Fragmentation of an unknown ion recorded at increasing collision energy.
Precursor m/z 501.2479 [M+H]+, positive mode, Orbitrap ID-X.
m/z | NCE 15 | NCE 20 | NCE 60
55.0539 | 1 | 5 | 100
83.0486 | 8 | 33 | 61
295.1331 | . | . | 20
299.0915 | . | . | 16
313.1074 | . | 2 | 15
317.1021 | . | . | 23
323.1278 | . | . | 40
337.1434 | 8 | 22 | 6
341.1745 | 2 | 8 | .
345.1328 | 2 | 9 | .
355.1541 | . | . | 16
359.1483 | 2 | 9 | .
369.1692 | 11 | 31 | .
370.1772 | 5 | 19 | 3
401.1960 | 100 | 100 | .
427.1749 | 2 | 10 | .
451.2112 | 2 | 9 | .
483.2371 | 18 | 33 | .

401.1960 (C23H29O6+) is most intense at low collision energy but is overtaken by 55.0539 (C4H7+) at high collision energy.
Chemical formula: C28H36O8
Natural-product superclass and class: Shikimates and Phenylpropanoids > Lignans > Dibenzocyclooctadienes lignans
Propose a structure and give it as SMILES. CC=C(C)C(=O)Oc1c(OC)c(OC)cc2c1-c1c(cc(OC)c(OC)c1OC)CC(C)(O)C(C)C2
Occurrence, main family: Schisandraceae
